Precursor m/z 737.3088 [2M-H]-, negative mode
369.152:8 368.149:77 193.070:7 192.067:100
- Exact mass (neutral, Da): 369.1576
- Neutral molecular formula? C21H23NO5
- Structure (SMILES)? CCC(CNC(=O)c1ccc2c(c1)OCCCO2)(C(=O)O)c1ccccc1
- Instrument: Bruker timsTOF Pro 2
- Collision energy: stepped 20/40/60 eV
- Collision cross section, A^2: 263.2
